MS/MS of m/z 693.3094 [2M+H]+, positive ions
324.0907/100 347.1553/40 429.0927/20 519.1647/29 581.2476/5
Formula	C16H21F3N2O3
Rdbe	6
Instrument	Bruker timsTOF Pro 2
Collision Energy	40 eV
Ccs	238.3
